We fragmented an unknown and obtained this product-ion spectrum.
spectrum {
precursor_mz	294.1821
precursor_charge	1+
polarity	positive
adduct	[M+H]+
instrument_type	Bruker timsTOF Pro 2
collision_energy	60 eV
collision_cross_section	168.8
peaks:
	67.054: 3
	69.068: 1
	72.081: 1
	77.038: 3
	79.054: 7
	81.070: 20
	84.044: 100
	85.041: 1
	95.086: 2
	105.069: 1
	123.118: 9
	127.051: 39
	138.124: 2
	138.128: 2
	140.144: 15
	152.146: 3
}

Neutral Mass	293.1739
Precursor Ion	C15H24N3O3+
Fragments	140.144 C9H18N+; 127.051 C5H7N2O2+; 123.118 C9H15+; 84.044 C4H6NO+; 81.070 C6H9+
Formula	C15H23N3O3
Rdbe	6
Groups	amide, imide, urea, pyrrolidine
Smiles	CC1(C)CN(C(=O)CN2CCC(=O)NC2=O)C2CCCC21
